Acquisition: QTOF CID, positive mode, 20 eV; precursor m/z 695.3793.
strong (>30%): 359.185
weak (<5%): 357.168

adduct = [2M+Na]+
neutral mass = 336.1950
formula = C20H24N4O
